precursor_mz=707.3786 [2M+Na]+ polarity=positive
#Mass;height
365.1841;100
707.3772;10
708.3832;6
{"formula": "C20H26N2O3", "rdbe": "9", "instrument": "Bruker timsTOF Pro 2", "collision_energy": "20 eV", "ccs": "265.1"}
